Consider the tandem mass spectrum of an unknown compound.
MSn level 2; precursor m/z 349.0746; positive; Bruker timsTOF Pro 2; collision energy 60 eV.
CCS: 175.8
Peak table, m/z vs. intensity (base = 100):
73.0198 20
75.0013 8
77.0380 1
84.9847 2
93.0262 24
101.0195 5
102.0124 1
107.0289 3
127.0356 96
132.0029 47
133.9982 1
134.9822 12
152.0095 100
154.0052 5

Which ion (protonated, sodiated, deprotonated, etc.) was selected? [M+H]+. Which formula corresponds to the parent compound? C13H12F4N4OS. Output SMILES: CCC(NC(=O)Nc1nnc(C(F)F)s1)c1cc(F)ccc1F. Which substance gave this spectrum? 3-[5-(difluoromethyl)-1,3,4-thiadiazol-2-yl]-1-[1-(2,5-difluorophenyl)propyl]urea.
